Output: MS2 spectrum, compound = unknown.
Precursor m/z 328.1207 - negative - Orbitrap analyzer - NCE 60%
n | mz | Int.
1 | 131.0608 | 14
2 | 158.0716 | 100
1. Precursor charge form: [M-H]-
2. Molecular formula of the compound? C19H15N5O
3. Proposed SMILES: O=C(Nc1cccc2ncccc12)c1ccc2nc(C3CC3)cn2n1
